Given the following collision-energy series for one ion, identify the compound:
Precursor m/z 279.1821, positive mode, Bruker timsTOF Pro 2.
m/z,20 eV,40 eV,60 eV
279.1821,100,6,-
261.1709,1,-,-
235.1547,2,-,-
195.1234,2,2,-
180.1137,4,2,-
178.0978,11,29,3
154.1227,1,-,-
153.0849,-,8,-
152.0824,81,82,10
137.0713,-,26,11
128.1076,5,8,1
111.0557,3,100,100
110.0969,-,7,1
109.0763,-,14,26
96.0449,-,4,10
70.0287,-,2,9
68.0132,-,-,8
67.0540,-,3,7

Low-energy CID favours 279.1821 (C14H23N4O2+), whereas high-energy CID favours 111.0557 (C5H7N2O+).
Question: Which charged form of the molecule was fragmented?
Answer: [M+H]+
Question: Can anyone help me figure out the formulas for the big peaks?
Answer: 178.0978 C9H12N3O+, 152.0824 C7H10N3O+, 137.0713 C7H9N2O+, 111.0557 C5H7N2O+, 109.0763 C6H9N2+
Question: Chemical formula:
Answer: C14H22N4O2
Question: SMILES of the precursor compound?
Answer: COc1cc(N2CCN(C3CCCC3O)CC2)ncn1
